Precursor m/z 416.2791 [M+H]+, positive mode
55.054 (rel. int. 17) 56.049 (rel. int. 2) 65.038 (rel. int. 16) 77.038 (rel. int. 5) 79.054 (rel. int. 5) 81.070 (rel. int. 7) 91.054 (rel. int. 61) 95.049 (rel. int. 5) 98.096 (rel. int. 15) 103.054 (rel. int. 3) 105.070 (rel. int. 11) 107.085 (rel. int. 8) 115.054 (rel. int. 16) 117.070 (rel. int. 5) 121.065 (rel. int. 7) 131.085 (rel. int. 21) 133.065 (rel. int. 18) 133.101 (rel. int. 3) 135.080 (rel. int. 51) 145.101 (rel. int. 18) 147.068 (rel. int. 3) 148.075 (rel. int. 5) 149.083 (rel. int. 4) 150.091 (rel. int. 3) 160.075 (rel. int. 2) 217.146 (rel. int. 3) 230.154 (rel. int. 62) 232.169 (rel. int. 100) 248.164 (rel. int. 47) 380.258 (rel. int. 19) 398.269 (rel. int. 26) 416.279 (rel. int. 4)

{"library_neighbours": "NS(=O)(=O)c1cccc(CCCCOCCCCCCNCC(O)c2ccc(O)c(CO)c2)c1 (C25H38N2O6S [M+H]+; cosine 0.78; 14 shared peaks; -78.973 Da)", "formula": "C25H37NO4", "fragments": "398.269 C25H36NO3+, 380.258 C25H34NO2+, 248.164 C15H22NO2+, 232.169 C15H22NO+, 230.154 C15H20NO+, 135.080 C9H11O+, 131.085 C10H11+, 91.054 C7H7+", "diagnostic_ions": "91.054 = benzyl/tropylium", "class": "Benzenoids > Benzene and substituted derivatives > Benzyl alcohols", "name": "salmeterol", "smiles": "OCc1cc(C(O)CNCCCCCCOCCCCc2ccccc2)ccc1O", "instrument": "Orbitrap ID-X, MSn scans merged into one pseudo-MS2", "collision_energy": "NCE 20/30/40/60 merged"}
